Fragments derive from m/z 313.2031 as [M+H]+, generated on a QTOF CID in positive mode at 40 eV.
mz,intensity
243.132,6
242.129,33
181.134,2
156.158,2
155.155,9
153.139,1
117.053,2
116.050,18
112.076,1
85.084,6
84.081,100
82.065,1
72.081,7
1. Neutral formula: C18H24N4O
2. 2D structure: N#Cc1cccc(CNC(=O)N2CCCC2CN2CCCC2)c1
